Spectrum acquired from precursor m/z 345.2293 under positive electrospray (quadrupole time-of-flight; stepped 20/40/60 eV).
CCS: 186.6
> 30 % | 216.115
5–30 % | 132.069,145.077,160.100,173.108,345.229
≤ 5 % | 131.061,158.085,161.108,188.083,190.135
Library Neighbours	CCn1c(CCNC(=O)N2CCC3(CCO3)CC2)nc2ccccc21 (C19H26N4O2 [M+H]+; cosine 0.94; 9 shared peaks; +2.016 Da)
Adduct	[M+H]+
Neutral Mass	344.2212
Formula	C19H28N4O2
Groups	urea; benzene ring; imidazole
Smiles	CCC(NC(=O)NCCc1nc2ccccc2n1CC)C1CCCO1
